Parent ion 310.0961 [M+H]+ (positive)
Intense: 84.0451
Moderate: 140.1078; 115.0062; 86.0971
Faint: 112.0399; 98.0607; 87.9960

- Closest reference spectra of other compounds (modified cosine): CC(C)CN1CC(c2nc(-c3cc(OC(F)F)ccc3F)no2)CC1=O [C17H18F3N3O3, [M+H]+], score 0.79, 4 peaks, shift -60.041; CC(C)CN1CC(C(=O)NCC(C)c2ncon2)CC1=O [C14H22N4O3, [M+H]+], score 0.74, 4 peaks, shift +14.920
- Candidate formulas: C6H18Cl2FN7O2 (+1.7 ppm), C14H16ClN3O3 (+2.6 ppm), C18H16NO2P (-9.8 ppm); 51 CHNOPSFCl formulas within 10 ppm
- What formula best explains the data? C14H16ClN3O3
- Name: 4-[3-(5-chlorofuran-2-yl)-1,2,4-oxadiazol-5-yl]-1-(2-methylpropyl)pyrrolidin-2-one
- What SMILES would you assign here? CC(C)CN1CC(c2nc(-c3ccc(Cl)o3)no2)CC1=O
- Which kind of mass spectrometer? Bruker timsTOF Pro 2
- Energy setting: 40 eV
- CCS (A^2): 175.5
